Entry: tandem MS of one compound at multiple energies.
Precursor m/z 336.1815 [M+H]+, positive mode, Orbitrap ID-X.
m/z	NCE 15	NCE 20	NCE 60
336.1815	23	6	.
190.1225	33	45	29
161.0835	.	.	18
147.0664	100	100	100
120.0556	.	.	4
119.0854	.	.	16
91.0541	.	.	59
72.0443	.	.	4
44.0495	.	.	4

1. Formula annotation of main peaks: 190.1225 C12H16NO+; 161.0835 C10H11NO+; 147.0664 C7H7N4+; 119.0854 C9H11+; 91.0541 C7H7+
2. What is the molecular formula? C19H21N5O
3. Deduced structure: CCC(C(=O)NCCn1ccnc1-c1ncccn1)c1ccccc1
